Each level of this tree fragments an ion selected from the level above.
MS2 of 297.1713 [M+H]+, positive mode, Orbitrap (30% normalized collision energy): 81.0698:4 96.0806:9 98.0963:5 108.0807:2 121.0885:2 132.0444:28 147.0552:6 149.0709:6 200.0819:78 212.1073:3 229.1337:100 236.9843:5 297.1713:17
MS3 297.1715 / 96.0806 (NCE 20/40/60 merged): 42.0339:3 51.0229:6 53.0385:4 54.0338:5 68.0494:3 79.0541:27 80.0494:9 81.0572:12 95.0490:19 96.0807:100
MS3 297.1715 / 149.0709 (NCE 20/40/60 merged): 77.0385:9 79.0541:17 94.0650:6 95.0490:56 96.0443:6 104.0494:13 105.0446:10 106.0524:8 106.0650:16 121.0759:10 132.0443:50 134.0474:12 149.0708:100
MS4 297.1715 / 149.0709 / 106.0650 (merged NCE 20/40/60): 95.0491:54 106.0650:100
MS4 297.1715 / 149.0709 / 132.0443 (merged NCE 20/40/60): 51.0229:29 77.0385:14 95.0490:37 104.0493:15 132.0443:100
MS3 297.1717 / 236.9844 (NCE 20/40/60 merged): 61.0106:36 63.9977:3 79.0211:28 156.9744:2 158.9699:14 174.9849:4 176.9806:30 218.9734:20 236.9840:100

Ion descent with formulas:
C17H21N4O+, minus C11H11N3O gives C6H10N+
C17H21N4O+, minus C9H12N2 gives C8H9N2O+, minus CHNO gives C7H8N+
C17H21N4O+, minus C9H12N2 gives C8H9N2O+, minus H3N gives C8H6NO+
1. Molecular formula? C17H20N4O
2. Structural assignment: O=C(Nc1cccc(Cn2ccnc2)c1)N1C2CCC1CC2
